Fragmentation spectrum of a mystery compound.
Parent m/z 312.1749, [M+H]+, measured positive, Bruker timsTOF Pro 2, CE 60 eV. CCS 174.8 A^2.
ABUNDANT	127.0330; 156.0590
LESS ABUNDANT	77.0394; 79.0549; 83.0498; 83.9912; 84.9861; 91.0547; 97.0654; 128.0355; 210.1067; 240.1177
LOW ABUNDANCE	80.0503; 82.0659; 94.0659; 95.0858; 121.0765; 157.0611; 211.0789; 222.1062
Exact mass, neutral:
311.1667
Precursor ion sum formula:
C15H26N3O2S+
What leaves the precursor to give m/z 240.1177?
C4H8O
What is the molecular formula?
C15H25N3O2S
Detected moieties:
alcohol; aniline nitrogen; piperidine
Structure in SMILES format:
n1nc(N2CCC3(CC2)C(O)CC3OCC)sc1CCC
